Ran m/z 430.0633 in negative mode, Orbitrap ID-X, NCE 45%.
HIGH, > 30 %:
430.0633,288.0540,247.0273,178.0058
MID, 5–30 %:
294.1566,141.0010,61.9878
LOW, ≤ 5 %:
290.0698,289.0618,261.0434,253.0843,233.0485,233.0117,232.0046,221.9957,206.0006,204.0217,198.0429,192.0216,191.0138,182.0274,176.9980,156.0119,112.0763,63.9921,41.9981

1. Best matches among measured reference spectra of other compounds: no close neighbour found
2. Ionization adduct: [M-H]-
3. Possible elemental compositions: C20H18ClN3O4S (-0.2 ppm), C11H20ClFN7O4PS (-0.4 ppm), C22H9N9S (+1.0 ppm), C14H23Cl2N3O6S (+4.9 ppm); 146 CHNOPSFCl formulas within 5 ppm
4. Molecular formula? C20H18ClN3O4S
5. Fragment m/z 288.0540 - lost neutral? C6H6O2S
6. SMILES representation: O=C(c1cc(=O)[nH]c2ccc(Cl)cc12)N1CCN(S(=O)(=O)c2ccccc2)CC1
